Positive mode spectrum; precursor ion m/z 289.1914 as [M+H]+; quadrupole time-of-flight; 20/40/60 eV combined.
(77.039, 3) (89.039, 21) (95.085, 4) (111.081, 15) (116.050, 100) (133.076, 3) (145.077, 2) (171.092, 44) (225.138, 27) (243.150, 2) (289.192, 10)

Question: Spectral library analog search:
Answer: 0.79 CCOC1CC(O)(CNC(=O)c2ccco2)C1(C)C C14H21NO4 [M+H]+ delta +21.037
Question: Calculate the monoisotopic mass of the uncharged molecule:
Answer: 288.1838
Question: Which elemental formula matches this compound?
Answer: C17H24N2O2
Question: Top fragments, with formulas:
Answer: 225.138 C15H17N2+; 171.092 C11H11N2+; 116.050 C8H6N+
Question: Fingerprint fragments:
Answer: 77.039 = phenyl
Question: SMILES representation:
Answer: CCOC1CC(O)(CNCc2ccc(C#N)cc2)C1(C)C
